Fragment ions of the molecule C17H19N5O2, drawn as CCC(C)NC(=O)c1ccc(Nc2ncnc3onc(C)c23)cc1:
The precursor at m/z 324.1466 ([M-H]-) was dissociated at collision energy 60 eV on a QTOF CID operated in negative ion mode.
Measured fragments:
(224.071 m/z, 100) (169.064 m/z, 13) (148.039 m/z, 13) (149.046 m/z, 9)[C6H5N4O-] (106.040 m/z, 9)[C5H4N3-]
(250.073 m/z, 8)[C13H8N5O-] (156.033 m/z, 8) (154.041 m/z, 7) (182.036 m/z, 6) (209.047 m/z, 6)[C11H5N4O-]
(197.059 m/z, 6) (127.030 m/z, 5)
